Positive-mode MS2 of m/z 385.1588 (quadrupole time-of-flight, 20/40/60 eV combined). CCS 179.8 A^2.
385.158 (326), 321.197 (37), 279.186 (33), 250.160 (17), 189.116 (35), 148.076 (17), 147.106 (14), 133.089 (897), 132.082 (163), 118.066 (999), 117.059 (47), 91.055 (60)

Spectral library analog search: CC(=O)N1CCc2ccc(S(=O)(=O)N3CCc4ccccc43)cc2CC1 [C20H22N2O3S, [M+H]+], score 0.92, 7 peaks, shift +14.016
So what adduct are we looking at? [M+H]+
Possible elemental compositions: C11H25N6O7P (-1.8 ppm), C21H24N2O3S (+2.0 ppm), C14H18F6N6 (+4.7 ppm); 112 CHNOPSFCl formulas within 10 ppm
Which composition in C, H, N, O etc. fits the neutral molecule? C21H24N2O3S
Top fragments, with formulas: 189.116 C12H15NO+, 133.089 C9H11N+, 132.082 C9H10N+, 118.066 C8H8N+, 91.055 C7H7+
Which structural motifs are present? amide, aniline nitrogen, sulfonamide, benzene ring
Structure, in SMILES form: CC(=O)N1CCc2ccc(S(=O)(=O)N3c4ccccc4CC3C)cc2CC1
Compound: 1-{7-[(2-methyl-2,3-dihydro-1H-indol-1-yl)sulfonyl]-2,3,4,5-tetrahydro-1H-3-benzazepin-3-yl}ethan-1-one
